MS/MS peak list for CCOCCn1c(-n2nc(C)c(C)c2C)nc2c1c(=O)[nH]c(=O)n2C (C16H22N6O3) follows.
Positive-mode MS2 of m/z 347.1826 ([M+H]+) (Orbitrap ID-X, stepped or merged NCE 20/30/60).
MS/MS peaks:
Peak	mz	int	label
1	67.0290	3
2	80.0494	2	C5H6N+
3	111.0915	3	C6H11N2+
4	120.0556	6
5	123.0915	17
6	139.0865	21
7	148.0869	3
8	162.1025	3
9	177.1135	2
10	189.1135	5
11	229.1084	5
12	258.1348	2
13	260.1141	2
14	301.1408	100	C14H17N6O2+
15	347.1820	35	C16H23N6O3+
